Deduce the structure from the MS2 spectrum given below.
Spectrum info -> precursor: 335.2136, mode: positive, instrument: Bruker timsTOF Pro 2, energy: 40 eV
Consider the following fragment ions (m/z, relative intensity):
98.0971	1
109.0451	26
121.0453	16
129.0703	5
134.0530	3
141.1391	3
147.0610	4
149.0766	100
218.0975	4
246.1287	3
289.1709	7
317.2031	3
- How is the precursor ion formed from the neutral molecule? [M+H]+
- Mass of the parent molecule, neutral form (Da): 334.2057
- Give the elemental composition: C19H27FN2O2
- DBE: 7
- What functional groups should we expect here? amide, alcohol, tertiary amine, benzene ring, piperazine, aryl fluoride
- Molecular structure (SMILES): c1(F)cccc(C2(C(=O)N3CCN(CC(C)(C)O)CC3)CCC2)c1
